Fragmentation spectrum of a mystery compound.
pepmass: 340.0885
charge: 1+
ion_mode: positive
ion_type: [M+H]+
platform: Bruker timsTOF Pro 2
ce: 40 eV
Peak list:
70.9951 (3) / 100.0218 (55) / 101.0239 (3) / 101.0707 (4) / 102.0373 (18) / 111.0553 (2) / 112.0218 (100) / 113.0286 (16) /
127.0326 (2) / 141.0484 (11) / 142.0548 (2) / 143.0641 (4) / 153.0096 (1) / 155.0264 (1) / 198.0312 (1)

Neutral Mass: 339.0808
Precursor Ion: C15H19ClN3O2S+
Fragments: 143.0641 C6H11N2S+, 141.0484 C6H9N2S+, 112.0218 C5H6NS+, 101.0707 C4H9N2O+, 100.0218 C4H6NS+
Formula: C15H18ClN3O2S
Rdbe: 8
Groups: urea, benzene ring, thiazole, aryl chloride
Smiles: Cc1ncc(CN(C)C(=O)NCCOc2ccc(Cl)cc2)s1
